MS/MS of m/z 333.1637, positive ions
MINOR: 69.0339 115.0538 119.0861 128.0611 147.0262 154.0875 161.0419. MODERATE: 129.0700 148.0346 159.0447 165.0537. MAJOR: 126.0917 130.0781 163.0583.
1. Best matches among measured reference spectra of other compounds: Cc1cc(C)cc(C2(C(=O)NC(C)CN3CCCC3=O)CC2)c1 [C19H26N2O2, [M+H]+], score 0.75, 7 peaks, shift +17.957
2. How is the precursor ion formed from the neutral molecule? [M+H]+
3. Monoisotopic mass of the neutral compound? 332.1558
4. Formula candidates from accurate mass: C18H24N2O2S (+1.7 ppm), C11H21FN8OS (+6.4 ppm), C15H25F5S (-9.9 ppm); 52 CHNOPSFCl formulas within 10 ppm
5. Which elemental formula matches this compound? C18H24N2O2S
6. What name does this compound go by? N-(6-methyl-3,4-dihydro-2H-1-benzothiopyran-4-yl)-2-(2-oxopyrrolidin-1-yl)butanamide
7. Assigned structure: O=C1CCCN1C(CC)C(=O)NC1CCSc2ccc(C)cc21
8. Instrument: Bruker timsTOF Pro 2
9. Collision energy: 40 eV
10. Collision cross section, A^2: 180.6
